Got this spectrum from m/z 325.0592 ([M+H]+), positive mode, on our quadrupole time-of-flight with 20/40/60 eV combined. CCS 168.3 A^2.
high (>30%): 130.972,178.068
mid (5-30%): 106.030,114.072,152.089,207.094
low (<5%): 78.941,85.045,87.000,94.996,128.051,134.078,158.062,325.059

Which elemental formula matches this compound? C12H15ClF2N2O2S
SMILES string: O=C(NCc1ccc(Cl)s1)N1CCC(F)(F)C(CO)C1
Proper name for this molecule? N-[(5-chlorothiophen-2-yl)methyl]-4,4-difluoro-3-(hydroxymethyl)piperidine-1-carboxamide
